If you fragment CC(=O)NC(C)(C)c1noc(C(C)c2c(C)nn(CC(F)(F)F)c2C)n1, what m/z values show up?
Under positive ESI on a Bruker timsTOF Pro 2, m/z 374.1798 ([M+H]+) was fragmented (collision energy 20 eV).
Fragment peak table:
100.076; 28 | 205.095; 61 | 275.112; 15 | 315.144; 90 | 332.170; 37 | 374.181; 100
Collision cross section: 182.4
